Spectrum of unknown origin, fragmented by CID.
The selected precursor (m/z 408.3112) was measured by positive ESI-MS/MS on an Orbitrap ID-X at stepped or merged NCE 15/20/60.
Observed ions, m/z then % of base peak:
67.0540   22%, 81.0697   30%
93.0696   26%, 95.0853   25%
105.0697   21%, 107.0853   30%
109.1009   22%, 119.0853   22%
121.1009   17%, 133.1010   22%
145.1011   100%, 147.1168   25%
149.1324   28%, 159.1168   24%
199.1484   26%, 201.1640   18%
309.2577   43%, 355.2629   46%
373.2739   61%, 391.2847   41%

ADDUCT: [M+NH4]+
FORMULA: C24H38O4
SMILES: CC(CCC(=O)O)C1CCC2C3CCC4CC(O)CCC4(C)C3CC(=O)C12C
NAME: 12-Ketolithocholic acid
